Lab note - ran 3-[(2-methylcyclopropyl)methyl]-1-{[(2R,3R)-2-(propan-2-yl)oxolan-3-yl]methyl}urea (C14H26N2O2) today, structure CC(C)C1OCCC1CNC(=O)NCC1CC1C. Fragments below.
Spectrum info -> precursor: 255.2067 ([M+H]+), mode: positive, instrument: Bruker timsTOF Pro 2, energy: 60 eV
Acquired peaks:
77.0393: 434 = C6H5+ / 79.0547: 1000 = C6H7+ / 81.0706: 653 = C6H9+ / 82.0655: 97 = C5H8N+ / 83.0854: 173 = C6H11+ / 91.0549: 192 = C7H7+ / 105.0705: 117 / 109.1017: 147 = C8H13+.
